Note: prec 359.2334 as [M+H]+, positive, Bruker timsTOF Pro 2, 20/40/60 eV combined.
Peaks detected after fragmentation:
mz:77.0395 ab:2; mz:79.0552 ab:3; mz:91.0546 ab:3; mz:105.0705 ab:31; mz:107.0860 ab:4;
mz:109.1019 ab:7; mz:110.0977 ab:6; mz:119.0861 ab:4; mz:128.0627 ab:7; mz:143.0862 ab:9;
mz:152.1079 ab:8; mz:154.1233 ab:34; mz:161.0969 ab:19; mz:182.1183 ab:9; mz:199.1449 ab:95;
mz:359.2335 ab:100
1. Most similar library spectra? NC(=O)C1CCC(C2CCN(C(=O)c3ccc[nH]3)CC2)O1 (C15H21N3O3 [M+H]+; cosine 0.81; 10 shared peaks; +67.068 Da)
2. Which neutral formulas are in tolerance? C21H30N2O3 (+1.3 ppm), C16H31ClN6O (+3.7 ppm), C18H34N2O3S (-8.1 ppm), C13H31FN4O6 (+9.4 ppm); 29 CHNOPSFCl formulas within 10 ppm
3. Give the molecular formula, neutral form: C21H30N2O3
4. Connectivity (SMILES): Cc1ccc(CCCC(=O)N2CCC(C3CCC(C(N)=O)O3)CC2)cc1
5. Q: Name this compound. (2R,5S)-5-{1-[4-(4-methylphenyl)butanoyl]piperidin-4-yl}oxolane-2-carboxamide
